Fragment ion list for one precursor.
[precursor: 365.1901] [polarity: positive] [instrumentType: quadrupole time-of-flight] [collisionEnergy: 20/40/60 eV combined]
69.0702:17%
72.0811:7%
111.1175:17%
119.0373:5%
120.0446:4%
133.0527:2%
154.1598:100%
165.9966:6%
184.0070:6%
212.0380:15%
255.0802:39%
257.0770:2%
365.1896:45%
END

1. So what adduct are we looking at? [M+H]+
2. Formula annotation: C19H28N2O3S
3. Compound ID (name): (1-cyclohexylethyl)({[5-(ethanesulfonyl)-1,3-benzoxazol-2-yl]methyl})methylamine
4. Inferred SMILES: CCS(=O)(=O)c1ccc2oc(CN(C)C(C)C3CCCCC3)nc2c1
